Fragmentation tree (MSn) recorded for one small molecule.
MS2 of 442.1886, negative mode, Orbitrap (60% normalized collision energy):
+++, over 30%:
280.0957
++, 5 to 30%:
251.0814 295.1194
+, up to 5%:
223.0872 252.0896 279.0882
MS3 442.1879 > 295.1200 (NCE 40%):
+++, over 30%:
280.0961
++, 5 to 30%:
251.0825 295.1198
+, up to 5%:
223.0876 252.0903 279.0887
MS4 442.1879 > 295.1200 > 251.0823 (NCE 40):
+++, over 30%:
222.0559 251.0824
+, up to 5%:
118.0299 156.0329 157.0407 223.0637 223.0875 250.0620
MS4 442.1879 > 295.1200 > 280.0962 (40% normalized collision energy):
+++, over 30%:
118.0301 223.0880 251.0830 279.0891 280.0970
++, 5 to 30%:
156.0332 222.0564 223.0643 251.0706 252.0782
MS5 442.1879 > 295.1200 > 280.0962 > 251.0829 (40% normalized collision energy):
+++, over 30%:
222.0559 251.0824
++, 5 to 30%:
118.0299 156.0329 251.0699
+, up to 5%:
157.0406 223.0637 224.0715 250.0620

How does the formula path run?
C25H24N5O3- -(C9H9NO)-> C16H15N4O2- -(CH4N2)-> C15H11N2O2-
C25H24N5O3- -(C9H9NO)-> C16H15N4O2- -(CH3)-> C15H12N4O2- -(HN2)-> C15H11N2O2-
1. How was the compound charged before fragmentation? [M-H]-
2. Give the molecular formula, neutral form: C25H25N5O3
3. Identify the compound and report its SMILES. c1cc(-c2cc3nc4c(c(=O)n3[nH]2)CCN(C(=O)Nc2ccc(C)cc2C)C4)ccc1OC
